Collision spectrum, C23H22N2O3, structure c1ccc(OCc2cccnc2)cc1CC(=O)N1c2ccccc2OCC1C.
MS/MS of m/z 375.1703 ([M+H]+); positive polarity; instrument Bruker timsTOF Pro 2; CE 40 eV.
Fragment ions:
198.0922:100[C13H12NO+] 93.0581:58[C6H7N+] 150.0920:32[C9H12NO+] 170.0973:26[C12H12N+] 226.0876:22[C14H12NO2+] 92.0501:19[C6H6N+] 197.0842:14[C13H11NO+] 181.0896:11[C13H11N+] 176.0714:9[C10H10NO2+] 108.0450:7[C6H6NO+] 149.0841:6[C9H11NO+] 155.0739:6[C11H9N+] 154.0660:5[C11H8N+] 168.0822:4[C12H10N+] 134.0608:4[C8H8NO+] 171.0811:4 196.0767:3[C13H10NO+] 183.0689:3[C12H9NO+] 181.0652:2[C13H9O+] 255.1268:2[C16H17NO2+]
